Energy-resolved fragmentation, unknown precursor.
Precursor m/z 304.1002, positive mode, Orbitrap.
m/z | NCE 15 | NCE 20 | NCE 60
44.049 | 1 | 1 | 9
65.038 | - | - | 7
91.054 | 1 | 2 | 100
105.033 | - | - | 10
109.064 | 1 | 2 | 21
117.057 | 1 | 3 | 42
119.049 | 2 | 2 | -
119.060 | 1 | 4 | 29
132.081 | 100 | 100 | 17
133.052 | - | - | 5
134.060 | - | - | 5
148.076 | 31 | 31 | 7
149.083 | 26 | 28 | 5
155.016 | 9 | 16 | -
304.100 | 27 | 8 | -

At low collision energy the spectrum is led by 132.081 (C9H10N+); at high energy, 91.054 (C7H7+) takes over.
Adduct	[M+H]+
Fragments	155.016 C7H7O2S+; 149.083 C9H11NO+; 148.076 C9H10NO+; 132.081 C9H10N+; 117.057 C8H7N+; 91.054 C7H7+
Formula	C16H17NO3S
Smiles	Cc1ccc(S(=O)(=O)N(C)CC(=O)c2ccccc2)cc1
